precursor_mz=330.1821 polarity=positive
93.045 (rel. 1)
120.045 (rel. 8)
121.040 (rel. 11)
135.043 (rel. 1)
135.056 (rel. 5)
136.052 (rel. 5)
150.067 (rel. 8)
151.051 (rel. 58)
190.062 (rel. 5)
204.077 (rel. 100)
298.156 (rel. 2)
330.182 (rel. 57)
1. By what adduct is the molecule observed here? [M+H]+
2. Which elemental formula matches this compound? C18H23N3O3
3. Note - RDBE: 9
4. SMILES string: COc1cnccc1-c1noc(C2CC(O)(C3CCCCC3)C2)n1
5. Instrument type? Bruker timsTOF Pro 2
6. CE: 40 eV
7. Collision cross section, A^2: 192.3
